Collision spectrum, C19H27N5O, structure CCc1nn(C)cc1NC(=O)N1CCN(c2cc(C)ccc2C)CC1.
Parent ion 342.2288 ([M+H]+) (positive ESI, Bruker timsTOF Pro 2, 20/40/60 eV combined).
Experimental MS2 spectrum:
               mz RelativeIntensity        Annotation
         124.0513                11          C5H6N3O+
         131.0735                 4            C9H9N+
         132.0817                 6           C9H10N+
         133.0893                16           C9H11N+
         146.0971                 4          C10H12N+
         148.1129                33          C10H14N+
         152.0828                95         C7H10N3O+
         191.1550               100         C12H19N2+
CCS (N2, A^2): 188.8
